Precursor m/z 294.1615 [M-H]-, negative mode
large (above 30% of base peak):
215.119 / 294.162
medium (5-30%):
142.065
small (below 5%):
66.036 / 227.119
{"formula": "C18H21N3O", "precursor_ion": "C18H20N3O-", "fragments": "215.119 C13H15N2O-, 142.065 C10H8N-", "smiles": "c1ccc2c(CC3COCCN3Cc3cc[nH]c3)c[nH]c2c1", "instrument": "Bruker timsTOF Pro 2", "collision_energy": "stepped 20/40/60 eV", "ccs": "169.1"}
